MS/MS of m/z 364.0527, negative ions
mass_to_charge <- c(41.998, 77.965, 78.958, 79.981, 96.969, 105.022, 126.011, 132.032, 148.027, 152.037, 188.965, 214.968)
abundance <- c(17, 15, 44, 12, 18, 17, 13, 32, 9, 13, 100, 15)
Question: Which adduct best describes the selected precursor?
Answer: [M-H]-
Question: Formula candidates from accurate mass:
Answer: C16H16ClN3O3S (-0.3 ppm), C11H19ClF2NO6P (-1.9 ppm), C11H10F3N5O6 (+4.5 ppm); 66 CHNOPSFCl formulas within 5 ppm
Question: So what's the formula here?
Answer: C16H16ClN3O3S
Question: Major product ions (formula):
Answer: 214.968 C7H4ClN2O2S-, 126.011 C6H5ClN-, 79.981 H2NO2S-, 77.965 NO2S-, 41.998 CNO-
Question: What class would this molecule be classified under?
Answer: Benzenesulfonamides
Question: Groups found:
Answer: amide; aniline nitrogen; sulfonamide; benzene ring; aryl chloride
Question: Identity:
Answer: Indapamide
Question: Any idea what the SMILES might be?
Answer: CC1Cc2ccccc2N1NC(=O)c1ccc(Cl)c(S(N)(=O)=O)c1
Question: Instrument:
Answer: Orbitrap ID-X
Question: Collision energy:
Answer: NCE 45%
